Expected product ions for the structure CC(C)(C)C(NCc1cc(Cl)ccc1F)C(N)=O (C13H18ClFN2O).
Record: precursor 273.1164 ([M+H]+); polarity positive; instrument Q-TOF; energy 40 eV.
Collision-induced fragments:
>30%: 143.006 [C7H5ClF+] | 5-30%: 228.096 [C12H16ClFN+]
